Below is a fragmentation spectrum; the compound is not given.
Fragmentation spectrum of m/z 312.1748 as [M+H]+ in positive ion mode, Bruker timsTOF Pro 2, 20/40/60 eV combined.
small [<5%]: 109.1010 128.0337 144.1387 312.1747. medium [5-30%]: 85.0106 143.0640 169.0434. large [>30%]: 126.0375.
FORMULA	C15H25N3O2S
NAME	1-[1-(2-methyl-1,3-thiazol-4-yl)ethyl]-3-{[2-(propan-2-yl)oxolan-3-yl]methyl}urea
SMILES	Cc1nc(C(C)NC(=O)NCC2CCOC2C(C)C)cs1
